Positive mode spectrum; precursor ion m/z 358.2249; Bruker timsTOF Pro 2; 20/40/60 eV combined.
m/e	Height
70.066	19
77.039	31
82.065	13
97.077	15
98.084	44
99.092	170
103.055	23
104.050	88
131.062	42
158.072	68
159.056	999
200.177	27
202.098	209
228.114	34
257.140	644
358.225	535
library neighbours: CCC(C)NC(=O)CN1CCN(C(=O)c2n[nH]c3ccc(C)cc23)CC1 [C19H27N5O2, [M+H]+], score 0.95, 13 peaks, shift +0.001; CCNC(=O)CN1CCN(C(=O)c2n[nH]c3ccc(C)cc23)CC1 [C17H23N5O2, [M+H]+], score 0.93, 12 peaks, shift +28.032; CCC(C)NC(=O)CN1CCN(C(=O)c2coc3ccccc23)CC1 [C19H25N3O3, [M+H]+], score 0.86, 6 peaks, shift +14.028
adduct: [M+H]+
formula: C19H27N5O2
precursor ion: C19H28N5O2+
diagnostic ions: 77.039 = phenyl
groups: amide, tertiary amine, benzene ring, piperazine, pyrazole
smiles: CCN(CC)C(=O)CN1CCN(C(=O)c2n[nH]c3ccc(C)cc23)CC1
